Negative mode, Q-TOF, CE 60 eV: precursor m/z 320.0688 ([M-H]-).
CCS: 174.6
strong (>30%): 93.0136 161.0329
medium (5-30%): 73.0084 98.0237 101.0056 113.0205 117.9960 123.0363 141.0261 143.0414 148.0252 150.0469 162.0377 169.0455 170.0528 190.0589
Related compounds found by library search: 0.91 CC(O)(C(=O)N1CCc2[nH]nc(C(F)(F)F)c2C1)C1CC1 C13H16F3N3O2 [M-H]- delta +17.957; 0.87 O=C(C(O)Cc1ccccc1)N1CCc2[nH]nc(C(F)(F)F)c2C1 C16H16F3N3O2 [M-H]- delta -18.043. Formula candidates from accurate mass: C8H20ClN3O6S (-0.2 ppm), C12H14F3N3O2S (+0.6 ppm), C10H11N9O2S (+1.4 ppm), C7H17F2N5O3S2 (+6.2 ppm), C12H9F2N7O2 (-7.8 ppm); 73 CHNOPSFCl formulas within 10 ppm. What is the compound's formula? C12H14F3N3O2S. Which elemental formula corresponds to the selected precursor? C12H13F3N3O2S-. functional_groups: amide; alcohol; thioether; pyrazole; trifluoromethyl. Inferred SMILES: O=C(N1CCc2[nH]nc(C(F)(F)F)c2C1)C1(O)CCSC1.
